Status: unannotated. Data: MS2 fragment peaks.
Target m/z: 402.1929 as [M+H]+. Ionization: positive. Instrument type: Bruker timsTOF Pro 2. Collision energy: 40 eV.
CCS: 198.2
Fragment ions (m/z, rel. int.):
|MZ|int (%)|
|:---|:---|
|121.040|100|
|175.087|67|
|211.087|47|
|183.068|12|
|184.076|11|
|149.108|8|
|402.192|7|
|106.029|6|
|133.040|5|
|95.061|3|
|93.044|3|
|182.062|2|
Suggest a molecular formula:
C23H23N5O2
Structure, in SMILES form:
c1(NC(=O)c2ccncc2)cccc(CNC(=O)c2ccc(NCC3CC3)nc2)c1
